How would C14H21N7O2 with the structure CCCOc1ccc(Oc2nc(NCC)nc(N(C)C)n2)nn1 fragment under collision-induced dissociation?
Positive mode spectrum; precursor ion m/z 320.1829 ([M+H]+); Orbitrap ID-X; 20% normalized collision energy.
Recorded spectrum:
strong (>30%): 320.1827
medium (5-30%): 275.1248
weak (<5%): 114.0660 207.1239
